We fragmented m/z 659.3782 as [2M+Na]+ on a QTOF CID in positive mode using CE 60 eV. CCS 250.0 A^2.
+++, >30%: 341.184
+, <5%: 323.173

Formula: C18H26N2O3
